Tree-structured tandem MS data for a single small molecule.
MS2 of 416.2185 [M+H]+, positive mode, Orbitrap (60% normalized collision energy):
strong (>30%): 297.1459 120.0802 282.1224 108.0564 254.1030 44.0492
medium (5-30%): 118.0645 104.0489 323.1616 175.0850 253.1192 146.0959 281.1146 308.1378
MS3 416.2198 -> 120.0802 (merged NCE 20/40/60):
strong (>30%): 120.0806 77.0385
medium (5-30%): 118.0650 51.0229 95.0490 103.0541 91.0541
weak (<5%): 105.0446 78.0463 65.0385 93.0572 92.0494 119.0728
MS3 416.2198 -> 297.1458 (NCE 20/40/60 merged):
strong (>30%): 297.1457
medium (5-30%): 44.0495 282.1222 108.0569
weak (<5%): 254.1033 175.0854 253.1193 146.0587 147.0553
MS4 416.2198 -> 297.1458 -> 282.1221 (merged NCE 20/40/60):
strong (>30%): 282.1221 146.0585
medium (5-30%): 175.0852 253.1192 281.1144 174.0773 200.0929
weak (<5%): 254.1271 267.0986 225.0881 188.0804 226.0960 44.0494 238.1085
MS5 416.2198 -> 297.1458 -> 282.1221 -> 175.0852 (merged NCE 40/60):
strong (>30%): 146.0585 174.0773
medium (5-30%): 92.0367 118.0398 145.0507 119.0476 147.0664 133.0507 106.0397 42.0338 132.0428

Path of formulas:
C23H26N7O+ -(C15H16N6O)-> C8H10N+
C23H26N7O+ -(C8H9N)-> C15H17N6O+ -(CH3)-> C14H14N6O+ -(C6H5NO)-> C8H9N5+
Q: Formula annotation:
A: C23H25N7O
Q: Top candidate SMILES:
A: COc1ccc(Nc2nc(N3CCN(c4ccccc4)CC3)c3cnn(C)c3n2)cc1
